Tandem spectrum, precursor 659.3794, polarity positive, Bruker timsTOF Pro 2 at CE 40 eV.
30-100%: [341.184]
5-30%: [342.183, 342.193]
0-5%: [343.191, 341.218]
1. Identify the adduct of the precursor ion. [2M+Na]+
2. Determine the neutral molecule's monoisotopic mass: 318.1943
3. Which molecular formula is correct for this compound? C18H26N2O3
4. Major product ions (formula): 341.184 C18H26N2NaO3+
